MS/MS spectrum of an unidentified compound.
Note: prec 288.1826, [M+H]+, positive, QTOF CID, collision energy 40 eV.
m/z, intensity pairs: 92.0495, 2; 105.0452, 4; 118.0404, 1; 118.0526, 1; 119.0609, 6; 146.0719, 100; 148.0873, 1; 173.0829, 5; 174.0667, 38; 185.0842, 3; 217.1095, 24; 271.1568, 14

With [M+H]+ as the ion type, we get M = 288.1826 - 1.0073 = 287.1753.
Mass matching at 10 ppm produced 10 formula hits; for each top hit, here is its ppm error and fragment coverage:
C7H23ClFN9 +1.5 ppm, 19%
C15H21N5O +2.5 ppm, 99%
C15H29NS2 +4.1 ppm, 19%
The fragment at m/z 146.0719 argues against C15H29NS2, since only C15H21N5O gives a fit, namely C8H8N3+.
The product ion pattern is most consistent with C15H21N5O (mass error +2.5 ppm, RDBE 8).
Here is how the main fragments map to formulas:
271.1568 C15H19N4O+, loss of ammonia (H3N)
217.1095 C11H13N4O+, loss of C4H9N
174.0667 C9H8N3O+, loss of C6H14N2
173.0829 C9H9N4+, loss of C6H13NO
146.0719 C8H8N3+, loss of C7H14N2O
Structural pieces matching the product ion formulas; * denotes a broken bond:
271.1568 *CCN(CC(*)(C)C)C(=O)c1cc(C)nc2c1cnn2C
174.0667 *C(=O)c1cc(C)nc2c1cnn2C
146.0719 *c1cc(C)nc2c1cnn2C
Taken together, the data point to Cc1cc(C(=O)N2CCNC(C)(C)C2)c2cnn(C)c2n1 (C15H21N5O).
